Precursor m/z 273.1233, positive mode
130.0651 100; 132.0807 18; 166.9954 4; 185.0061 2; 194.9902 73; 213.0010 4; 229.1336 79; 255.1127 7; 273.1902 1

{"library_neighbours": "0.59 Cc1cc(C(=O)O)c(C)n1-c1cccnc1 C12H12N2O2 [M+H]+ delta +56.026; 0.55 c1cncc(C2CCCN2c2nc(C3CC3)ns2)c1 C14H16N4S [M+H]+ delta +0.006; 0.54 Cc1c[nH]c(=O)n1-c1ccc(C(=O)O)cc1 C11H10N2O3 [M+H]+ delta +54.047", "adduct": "[M+H]+", "candidate_formulas": "C15H16N2O3 (-0.3 ppm), C7H18ClFN6O2 (-1.3 ppm), C11H20F3O2P (+2.7 ppm), C8H16N8OS (-2.8 ppm); 14 CHNOPSFCl formulas within 5 ppm", "formula": "C15H16N2O3", "smiles": "O=C(O)c1cn(CC(=O)N2CCCC2)c2ccccc12", "instrument": "Orbitrap ID-X", "collision_energy": "20% (normalized)"}
